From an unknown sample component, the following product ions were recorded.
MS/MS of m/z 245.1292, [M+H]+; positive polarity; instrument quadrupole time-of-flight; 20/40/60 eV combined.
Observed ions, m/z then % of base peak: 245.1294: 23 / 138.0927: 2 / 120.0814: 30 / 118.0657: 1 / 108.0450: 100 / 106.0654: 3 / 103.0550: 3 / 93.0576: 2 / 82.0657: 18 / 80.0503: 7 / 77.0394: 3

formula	C14H16N2O2
smiles	c1cc(NC(=O)c2cc[nH]c2C)ccc1CCO
